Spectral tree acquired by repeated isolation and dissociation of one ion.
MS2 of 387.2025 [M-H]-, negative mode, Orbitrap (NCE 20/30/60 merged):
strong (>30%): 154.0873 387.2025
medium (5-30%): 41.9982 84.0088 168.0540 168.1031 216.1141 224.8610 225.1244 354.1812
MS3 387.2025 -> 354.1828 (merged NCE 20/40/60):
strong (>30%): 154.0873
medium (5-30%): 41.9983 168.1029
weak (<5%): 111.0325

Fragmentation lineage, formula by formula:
C20H27N4O4- -(H3NO)-> C20H24N3O3-
Question: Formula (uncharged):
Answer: C20H28N4O4
Question: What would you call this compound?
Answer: Ilomastat
Question: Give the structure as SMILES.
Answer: CNC(=O)C(Cc1c[nH]c2ccccc12)NC(=O)C(CC(=O)NO)CC(C)C
